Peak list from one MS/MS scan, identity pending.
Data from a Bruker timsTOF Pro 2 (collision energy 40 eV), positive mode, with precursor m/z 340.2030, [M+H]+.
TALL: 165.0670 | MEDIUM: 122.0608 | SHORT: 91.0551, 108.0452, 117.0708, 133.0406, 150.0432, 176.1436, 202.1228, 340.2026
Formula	C20H25N3O2
Groups	methoxy; urea; benzene ring; pyridine; piperidine
Smiles	COc1ccc(CNC(=O)N2CCCC(C)(c3ccccc3)C2)cn1
